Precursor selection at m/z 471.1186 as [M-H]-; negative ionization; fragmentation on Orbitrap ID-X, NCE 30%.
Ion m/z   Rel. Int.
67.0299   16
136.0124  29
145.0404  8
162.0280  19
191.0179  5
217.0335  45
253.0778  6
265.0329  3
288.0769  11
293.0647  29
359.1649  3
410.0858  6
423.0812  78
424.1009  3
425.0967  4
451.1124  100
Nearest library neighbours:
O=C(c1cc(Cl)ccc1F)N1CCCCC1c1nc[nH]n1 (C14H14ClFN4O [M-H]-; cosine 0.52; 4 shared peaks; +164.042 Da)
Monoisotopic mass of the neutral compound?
472.1271
Formulas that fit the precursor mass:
C22H16F4N6O2 (-2.6 ppm), C14H32Cl2FN4O4PS (+3.3 ppm), C20H32ClF2O2PS2 (+4.4 ppm); 201 CHNOPSFCl formulas within 5 ppm
Predicted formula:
C22H16F4N6O2
Record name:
Fluzoparib
SMILES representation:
O=C(c1cc(Cc2n[nH]c(=O)c3ccccc23)ccc1F)N1CCn2nc(C(F)(F)F)nc2C1
